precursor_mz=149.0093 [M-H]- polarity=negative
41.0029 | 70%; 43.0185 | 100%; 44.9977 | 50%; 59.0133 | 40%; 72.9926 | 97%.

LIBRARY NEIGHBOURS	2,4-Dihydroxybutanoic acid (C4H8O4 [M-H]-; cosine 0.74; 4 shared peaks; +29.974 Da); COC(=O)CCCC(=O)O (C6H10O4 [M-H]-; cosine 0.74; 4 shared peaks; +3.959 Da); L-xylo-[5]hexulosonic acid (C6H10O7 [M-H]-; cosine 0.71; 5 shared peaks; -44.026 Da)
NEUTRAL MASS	150.0164
CANDIDATE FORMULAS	C4H6O6 (+0.9 ppm), C5H10OS2 (-4.9 ppm)
FORMULA	C4H6O6
PRECURSOR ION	C4H5O6-
FRAGMENTS	72.9926 C2HO3-, 59.0133 C2H3O2-, 44.9977 CHO2-, 43.0185 C2H3O-, 41.0029 C2HO-
DIAGNOSTIC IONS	59.0133 = acetate or sugar cross-ring ion
CLASS	Organic oxygen compounds > Organooxygen compounds > Carbohydrates and carbohydrate conjugates
NP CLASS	Fatty acids; Fatty Acids and Conjugates
SMILES	O=C(O)C(O)C(O)C(=O)O
NAME	Tartaric acid
INSTRUMENT	Orbitrap ID-X
COLLISION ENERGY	NCE 60%
